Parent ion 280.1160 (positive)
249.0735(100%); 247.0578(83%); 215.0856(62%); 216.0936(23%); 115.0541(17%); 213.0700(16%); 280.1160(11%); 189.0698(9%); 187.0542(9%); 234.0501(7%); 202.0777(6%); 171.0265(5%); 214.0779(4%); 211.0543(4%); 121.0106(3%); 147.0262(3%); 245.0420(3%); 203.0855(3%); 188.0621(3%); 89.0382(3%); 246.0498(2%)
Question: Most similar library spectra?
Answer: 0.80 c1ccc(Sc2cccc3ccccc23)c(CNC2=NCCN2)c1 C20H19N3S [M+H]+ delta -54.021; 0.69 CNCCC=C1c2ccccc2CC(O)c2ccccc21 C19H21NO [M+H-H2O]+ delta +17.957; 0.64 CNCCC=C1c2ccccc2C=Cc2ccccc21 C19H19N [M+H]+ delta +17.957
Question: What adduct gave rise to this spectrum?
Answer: [M+H]+
Question: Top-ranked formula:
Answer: C18H17NS
Question: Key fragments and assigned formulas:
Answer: 249.0735 C17H13S+; 247.0578 C17H11S+; 234.0501 C16H10S+; 121.0106 C7H5S+
Question: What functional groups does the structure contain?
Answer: secondary amine, benzene ring
Question: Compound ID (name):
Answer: IFN alpha-IFNAR-IN-1
Question: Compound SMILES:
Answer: c1ccc2ccccc2c1Sc1ccccc1CNC
Question: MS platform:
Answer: Orbitrap ID-X, MSn scans merged into one pseudo-MS2
Question: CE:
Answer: NCE 15/20/40/60 merged
